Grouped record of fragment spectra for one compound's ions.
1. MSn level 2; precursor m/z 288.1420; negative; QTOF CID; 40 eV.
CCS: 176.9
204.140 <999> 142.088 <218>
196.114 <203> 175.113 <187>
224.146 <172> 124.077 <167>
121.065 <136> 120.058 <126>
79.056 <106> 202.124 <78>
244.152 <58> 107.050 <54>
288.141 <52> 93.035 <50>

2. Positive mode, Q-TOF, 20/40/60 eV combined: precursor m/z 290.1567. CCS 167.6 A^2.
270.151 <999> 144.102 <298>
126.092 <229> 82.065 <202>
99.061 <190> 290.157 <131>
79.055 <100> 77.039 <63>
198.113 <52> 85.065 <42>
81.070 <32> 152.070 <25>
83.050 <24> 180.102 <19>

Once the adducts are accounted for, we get 289.1493 from 288.1420 as [M-H]-, 289.1494 from 290.1567 as [M+H]+.
Formula	C14H21F2NO3
Fragments	from the [M-H]- precursor, 224.146 C13H19FNO-; 204.140 C13H18NO-; 196.114 C11H15FNO-; 175.113 C12H15O-; 142.088 C7H12NO2-
Smiles	O=C(O)CC1CCN(C(=O)C2CCC(F)(F)CC2)CC1
Name	2-[1-(4,4-difluorocyclohexanecarbonyl)piperidin-4-yl]acetic acid
